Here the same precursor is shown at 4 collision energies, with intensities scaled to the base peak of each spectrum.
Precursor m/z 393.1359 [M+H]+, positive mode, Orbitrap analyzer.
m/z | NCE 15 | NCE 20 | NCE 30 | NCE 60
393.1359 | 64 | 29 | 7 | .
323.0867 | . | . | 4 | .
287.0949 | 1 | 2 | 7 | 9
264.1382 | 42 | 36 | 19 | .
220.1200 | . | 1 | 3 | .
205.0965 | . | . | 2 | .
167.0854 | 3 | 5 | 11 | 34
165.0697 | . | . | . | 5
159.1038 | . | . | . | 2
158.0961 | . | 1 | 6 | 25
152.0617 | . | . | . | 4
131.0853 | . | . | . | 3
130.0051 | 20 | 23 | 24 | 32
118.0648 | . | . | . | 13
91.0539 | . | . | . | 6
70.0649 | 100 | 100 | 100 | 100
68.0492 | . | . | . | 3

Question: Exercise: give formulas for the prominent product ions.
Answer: 264.1382 C18H18NO+, 167.0854 C13H11+, 158.0961 C11H12N+, 130.0051 C5H5ClNO+, 118.0648 C8H8N+, 70.0649 C4H8N+
Question: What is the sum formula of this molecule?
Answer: C23H21ClN2O2
Question: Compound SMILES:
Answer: c1ccc(C(C(=O)N2CCC(Oc3ccncc3Cl)C2)c2ccccc2)cc1
